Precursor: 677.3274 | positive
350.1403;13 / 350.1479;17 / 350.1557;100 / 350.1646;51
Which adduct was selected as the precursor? [2M+Na]+
From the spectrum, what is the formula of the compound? C17H21N5O2
Instrument: Bruker timsTOF Pro 2
Collision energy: 40 eV
